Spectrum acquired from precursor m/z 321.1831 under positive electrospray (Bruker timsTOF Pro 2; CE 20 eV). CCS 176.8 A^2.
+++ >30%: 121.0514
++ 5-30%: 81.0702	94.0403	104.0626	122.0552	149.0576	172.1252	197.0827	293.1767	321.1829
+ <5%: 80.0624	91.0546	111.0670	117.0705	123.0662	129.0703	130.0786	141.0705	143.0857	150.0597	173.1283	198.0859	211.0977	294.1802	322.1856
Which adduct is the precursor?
[M+H]+
So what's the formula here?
C18H20N6
Q: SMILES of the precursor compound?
c1ccc(C2N(c3nccn4nnnc34)CC23CCCCC3)cc1
